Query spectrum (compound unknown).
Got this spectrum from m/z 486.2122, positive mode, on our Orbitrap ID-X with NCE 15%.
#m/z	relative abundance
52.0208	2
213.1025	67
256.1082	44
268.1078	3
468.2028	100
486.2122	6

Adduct [M+H-H2O]+ -> M = 486.2122 + 17.0033 = 503.2155 Da
My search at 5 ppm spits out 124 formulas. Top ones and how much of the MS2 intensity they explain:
C22H29F4N5O4 -0.2 ppm, 99%
C21H30N9O4P -0.7 ppm, 99%
C27H29N5O5 -2.7 ppm, 99%
Rather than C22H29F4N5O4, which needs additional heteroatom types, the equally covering C27H29N5O5 is selected (-2.7 ppm, RDBE 16).
Here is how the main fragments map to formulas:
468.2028 C27H26N5O3+, loss of water (H2O)
256.1082 C14H14N3O2+, loss of C13H14N2O2
213.1025 C13H13N2O+, loss of C14H15N3O3
Assign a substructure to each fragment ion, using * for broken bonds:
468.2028 *C1(CC2C(=O)NC(*)(C(C)C)c3nc4ccccc4c(=O)n32)c2ccccc2N2C(=O)C(C)(C)NC21
256.1082 *C1C(=O)NC(*)(C(C)C)c2nc3ccccc3c(=O)n21
213.1025 *CC1(*)c2ccccc2N2C(=O)C(C)(C)NC21
Biosynthetic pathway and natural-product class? Alkaloids; Anthranilic acid alkaloids
Which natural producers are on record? Pseudallescheria boydii
We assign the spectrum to Scequinadoline I, formula C27H29N5O5, SMILES c1cccc2c1N1C(=O)C(C)(C)NC1C2(O)CC1C(=O)NC(O)(C(C)C)c2nc3ccccc3c(=O)n21.
